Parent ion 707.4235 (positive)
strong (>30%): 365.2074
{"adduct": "[2M+Na]+", "formula": "C18H26N6O", "precursor_ion": "C36H52N12NaO2+", "instrument": "Bruker timsTOF Pro 2", "collision_energy": "20 eV", "ccs": "267.5"}
